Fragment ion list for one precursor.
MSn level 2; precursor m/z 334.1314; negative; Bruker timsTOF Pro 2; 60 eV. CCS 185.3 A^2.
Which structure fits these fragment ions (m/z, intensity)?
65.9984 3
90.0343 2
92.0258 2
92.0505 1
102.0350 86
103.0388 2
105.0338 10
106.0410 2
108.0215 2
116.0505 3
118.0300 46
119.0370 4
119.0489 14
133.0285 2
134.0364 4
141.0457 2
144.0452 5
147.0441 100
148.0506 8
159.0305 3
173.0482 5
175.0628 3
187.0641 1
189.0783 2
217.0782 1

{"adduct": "[M-H]-", "formula": "C18H17N5O2", "smiles": "N#Cc1ccc(C2CN(Cc3cc(=O)n4nccc4[nH]3)CCO2)cc1"}
